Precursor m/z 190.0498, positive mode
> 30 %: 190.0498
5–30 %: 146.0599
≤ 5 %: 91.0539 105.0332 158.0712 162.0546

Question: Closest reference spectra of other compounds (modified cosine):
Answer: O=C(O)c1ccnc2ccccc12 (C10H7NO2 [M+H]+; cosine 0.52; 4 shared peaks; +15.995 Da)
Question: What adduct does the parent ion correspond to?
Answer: [M+H]+
Question: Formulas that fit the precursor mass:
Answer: C10H7NO3 (-0.4 ppm), C8H9F2NS (+0.8 ppm), C5H8ClN5O (+4.2 ppm)
Question: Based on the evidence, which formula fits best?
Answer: C10H7NO3
Question: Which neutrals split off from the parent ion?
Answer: CO2 (carbon dioxide) to 146.0599
Question: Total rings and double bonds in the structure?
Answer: 8
Question: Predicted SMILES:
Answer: O=C(O)c1cnc(-c2ccccc2)o1
Question: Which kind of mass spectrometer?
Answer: Orbitrap ID-X
Question: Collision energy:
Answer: 20% (normalized)
